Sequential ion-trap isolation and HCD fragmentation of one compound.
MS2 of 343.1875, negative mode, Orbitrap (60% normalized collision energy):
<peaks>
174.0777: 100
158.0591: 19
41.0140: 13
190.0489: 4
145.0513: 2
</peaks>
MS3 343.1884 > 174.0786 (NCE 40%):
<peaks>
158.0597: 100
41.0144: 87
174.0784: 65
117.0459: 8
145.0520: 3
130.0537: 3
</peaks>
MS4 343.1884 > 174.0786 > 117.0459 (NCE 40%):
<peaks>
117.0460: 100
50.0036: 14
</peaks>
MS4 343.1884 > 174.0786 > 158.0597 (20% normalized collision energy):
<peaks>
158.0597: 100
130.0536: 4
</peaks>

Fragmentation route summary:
C17H23N6O2- -(C9H15NO2)-> C8H8N5- -(CH3N3)-> C7H5N2-
C17H23N6O2- -(C9H15NO2)-> C8H8N5- -(H2N)-> C8H6N4-
{"adduct": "[M-H]-", "formula": "C17H24N6O2", "smiles": "c1(CNC(=O)NC2(CCOC)CCCC2)nc(-c2ccccn2)n[nH]1"}
